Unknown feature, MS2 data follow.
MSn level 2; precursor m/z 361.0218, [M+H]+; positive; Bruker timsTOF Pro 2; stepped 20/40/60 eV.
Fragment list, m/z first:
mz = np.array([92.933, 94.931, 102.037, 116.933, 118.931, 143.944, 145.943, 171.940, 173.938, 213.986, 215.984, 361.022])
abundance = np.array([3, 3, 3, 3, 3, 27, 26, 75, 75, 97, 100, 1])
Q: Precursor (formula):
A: C13H18BrN2O3S+
Q: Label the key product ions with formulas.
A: 213.986 C8H9BrNO+, 171.940 C5H3BrNO+, 143.944 C4H3BrN+, 102.037 C4H8NS+
Q: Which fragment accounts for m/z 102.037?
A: C4H8NS+
Q: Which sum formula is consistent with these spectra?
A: C13H17BrN2O3S
Q: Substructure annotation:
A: carboxylic acid; amide; thioether; aryl bromide
Q: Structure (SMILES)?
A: C(C)(C)n1cc(Br)cc1C(=O)NC1(C(=O)O)CCSC1
